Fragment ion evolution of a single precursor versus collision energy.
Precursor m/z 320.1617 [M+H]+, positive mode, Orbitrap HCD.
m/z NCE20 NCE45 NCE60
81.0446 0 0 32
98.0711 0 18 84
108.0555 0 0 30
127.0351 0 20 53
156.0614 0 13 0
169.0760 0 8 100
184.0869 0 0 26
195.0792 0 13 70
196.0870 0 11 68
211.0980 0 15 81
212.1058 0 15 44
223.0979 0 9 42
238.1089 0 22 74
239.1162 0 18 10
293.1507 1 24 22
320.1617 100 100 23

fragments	223.0979 C13H11N4+, 211.0980 C12H11N4+, 98.0711 C4H8N3+, 81.0446 C4H5N2+
formula	C17H17N7
smiles	Cc1cc(N)n(-c2ncnc3c2cnn3-c2cccc(C)c2C)n1
